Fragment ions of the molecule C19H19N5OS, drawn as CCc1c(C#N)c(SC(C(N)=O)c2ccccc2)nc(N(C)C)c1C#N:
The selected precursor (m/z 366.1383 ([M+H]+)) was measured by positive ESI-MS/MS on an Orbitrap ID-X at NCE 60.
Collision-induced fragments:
79.054:0.22 C6H7+,106.065:1.00 C7H8N+,121.011:0.28 C7H5S+,134.060:0.05 C8H8NO+,183.067:0.04 C10H7N4+,288.138:0.02
